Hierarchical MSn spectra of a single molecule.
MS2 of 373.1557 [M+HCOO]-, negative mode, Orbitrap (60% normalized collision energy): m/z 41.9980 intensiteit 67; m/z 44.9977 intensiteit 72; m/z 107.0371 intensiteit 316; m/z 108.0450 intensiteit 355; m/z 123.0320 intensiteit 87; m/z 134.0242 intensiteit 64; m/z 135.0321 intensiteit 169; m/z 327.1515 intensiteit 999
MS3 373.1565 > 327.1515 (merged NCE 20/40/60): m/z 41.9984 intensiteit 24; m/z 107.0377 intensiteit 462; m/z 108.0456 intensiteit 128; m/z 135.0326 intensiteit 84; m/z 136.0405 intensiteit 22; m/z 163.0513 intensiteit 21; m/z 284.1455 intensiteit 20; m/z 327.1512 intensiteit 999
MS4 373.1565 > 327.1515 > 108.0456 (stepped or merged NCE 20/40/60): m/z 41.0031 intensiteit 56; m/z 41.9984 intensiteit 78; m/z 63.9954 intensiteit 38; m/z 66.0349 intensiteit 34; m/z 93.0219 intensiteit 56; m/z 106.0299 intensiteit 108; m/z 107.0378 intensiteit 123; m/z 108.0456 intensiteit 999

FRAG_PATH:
C20H22FN2O4- -(CH2O2)-> C19H20FN2O2- -(C13H14FNO)-> C6H6NO-
{"formula": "C19H21FN2O2", "smiles": "C1CCC(c2ccc(F)cc2)CCN1C(=O)c1c[nH]c(=O)cc1C"}
